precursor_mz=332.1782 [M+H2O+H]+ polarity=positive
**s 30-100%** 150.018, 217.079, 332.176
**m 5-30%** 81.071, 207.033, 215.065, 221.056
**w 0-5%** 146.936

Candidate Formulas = C15H21F2N3O2 (+0.6 ppm), C18H23N3S (-2.9 ppm), C10H22ClF2N7 (+3.3 ppm), C9H24ClN7O3 (-8.2 ppm); 27 CHNOPSFCl formulas within 10 ppm
Formula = C15H21F2N3O2
Fragments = 217.079 C9H11F2N2O2+; 81.071 C6H9+
Smiles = CCN1CCC(NC(=O)c2ncccc2OCC(F)F)CC1
Instrument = Bruker timsTOF Pro 2
Collision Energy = 20 eV
Ccs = 180.3
